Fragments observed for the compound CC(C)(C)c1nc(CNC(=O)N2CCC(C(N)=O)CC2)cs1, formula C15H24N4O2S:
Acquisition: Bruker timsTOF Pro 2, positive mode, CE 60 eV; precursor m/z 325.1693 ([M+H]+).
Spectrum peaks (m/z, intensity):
+++ (over 30%): [70.995 98.007 [C4H4NS+] 154.069 [C8H12NS+]]
++ (5 to 30%): [67.055 [C5H7+] 84.081 [C5H10N+] 94.066 [C6H8N+] 100.003 112.023 112.077 [C6H10NO+]]
+ (up to 5%): [110.060 [C6H8NO+] 156.064]
